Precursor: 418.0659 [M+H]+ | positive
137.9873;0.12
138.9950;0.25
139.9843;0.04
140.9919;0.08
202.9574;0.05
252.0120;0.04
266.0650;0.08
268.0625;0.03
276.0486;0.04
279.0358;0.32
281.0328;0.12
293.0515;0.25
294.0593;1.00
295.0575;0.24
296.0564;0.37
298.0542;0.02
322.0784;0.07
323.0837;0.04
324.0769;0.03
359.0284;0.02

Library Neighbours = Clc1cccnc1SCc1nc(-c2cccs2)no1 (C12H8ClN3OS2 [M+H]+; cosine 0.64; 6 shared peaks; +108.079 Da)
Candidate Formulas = C16H20ClN3O4S2 (+0.6 ppm), C27H9F2NO2 (-3.6 ppm), C12H17ClF5NO7 (-6.6 ppm); 254 CHNOPSFCl formulas within 10 ppm
Formula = C16H20ClN3O4S2
Fragments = 295.0575 C13H15N2O2S2+, 293.0515 C14H14ClN2OS+, 279.0358 C13H12ClN2OS+, 138.9950 C7H4ClO+
Smiles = C(=O)(Nc1nc(C(C)(C)C)cs1)c1ccc(Cl)c(S(=O)(=O)N(C)OC)c1
Instrument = Bruker timsTOF Pro 2
Collision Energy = 40 eV
Ccs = 199.3
